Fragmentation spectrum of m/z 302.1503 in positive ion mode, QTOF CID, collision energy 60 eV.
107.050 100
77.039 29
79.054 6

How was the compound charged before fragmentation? [M+H]+. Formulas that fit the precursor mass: C16H19N3O3 (+1.3 ppm), C14H21F2N3S (+2.0 ppm), C10H20N7O2P (+4.7 ppm); 31 CHNOPSFCl formulas within 10 ppm. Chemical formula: C16H19N3O3. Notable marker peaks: 107.050 = hydroxybenzyl; 77.039 = phenyl. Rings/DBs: 9. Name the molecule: N-[(4-ethoxyphenyl)methyl]-N,1-dimethyl-6-oxo-1,6-dihydropyridazine-3-carboxamide. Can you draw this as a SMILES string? CCOc1ccc(CN(C)C(=O)c2ccc(=O)n(C)n2)cc1.
